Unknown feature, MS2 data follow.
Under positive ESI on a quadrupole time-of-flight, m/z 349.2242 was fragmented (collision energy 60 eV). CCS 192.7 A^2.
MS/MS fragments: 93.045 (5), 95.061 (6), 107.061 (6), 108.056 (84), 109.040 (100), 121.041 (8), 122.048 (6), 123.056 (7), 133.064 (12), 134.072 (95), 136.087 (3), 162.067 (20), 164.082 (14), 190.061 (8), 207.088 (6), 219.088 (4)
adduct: [M+H]+
formula: C18H28N4O3
smiles: CCC(O)(CC)C(C)(C)CNC(=O)c1oc(-c2cnn(C)c2)nc1C
